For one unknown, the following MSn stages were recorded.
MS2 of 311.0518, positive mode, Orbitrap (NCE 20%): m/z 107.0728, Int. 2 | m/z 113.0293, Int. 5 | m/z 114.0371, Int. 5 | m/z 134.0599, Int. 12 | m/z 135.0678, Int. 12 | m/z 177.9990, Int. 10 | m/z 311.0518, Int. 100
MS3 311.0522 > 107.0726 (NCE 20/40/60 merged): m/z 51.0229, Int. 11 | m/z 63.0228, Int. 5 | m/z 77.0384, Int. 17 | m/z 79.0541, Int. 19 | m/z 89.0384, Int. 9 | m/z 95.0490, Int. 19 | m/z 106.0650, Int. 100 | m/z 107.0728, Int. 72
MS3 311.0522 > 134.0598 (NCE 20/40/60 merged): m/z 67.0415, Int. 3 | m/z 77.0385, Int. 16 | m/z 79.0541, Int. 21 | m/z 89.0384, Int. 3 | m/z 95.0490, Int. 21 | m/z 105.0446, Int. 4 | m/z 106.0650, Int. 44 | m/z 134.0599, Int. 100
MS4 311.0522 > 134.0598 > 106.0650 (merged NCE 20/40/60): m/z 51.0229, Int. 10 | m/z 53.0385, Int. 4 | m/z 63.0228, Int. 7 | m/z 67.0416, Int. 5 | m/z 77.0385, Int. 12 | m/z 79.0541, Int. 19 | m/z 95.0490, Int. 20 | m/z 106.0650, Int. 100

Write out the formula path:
C13H15N2O3S2+ -(C6H6NO3S2)-> C7H9N+
C13H15N2O3S2+ -(C5H7NO2S2)-> C8H8NO+ -(CO)-> C7H8N+
1. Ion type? [M+H]+
2. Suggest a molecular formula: C13H14N2O3S2
3. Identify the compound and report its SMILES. Cc1nc(C)c(S(=O)(=O)Nc2ccc3c(c2)COC3)s1
4. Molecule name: N-(1,3-dihydro-2-benzofuran-5-yl)-2,4-dimethyl-1,3-thiazole-5-sulfonamide
